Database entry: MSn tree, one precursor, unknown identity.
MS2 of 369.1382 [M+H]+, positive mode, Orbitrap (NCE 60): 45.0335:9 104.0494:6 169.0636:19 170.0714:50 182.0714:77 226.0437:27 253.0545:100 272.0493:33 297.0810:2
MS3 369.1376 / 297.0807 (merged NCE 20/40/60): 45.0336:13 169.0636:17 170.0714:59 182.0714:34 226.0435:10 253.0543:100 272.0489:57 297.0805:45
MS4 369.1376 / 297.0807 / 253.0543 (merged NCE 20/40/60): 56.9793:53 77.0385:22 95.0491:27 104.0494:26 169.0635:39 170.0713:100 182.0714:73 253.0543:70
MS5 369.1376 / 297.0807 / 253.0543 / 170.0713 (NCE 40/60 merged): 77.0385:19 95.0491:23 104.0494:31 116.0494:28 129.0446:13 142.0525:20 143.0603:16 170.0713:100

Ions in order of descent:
C19H21N4O2S+, minus C4H8O gives C15H13N4OS+, minus C2H4O gives C13H9N4S+
Formula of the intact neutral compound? C19H20N4O2S. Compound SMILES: CC1(C)COCCN1C(=O)c1csc(-c2cnn(-c3ccccc3)c2)n1.
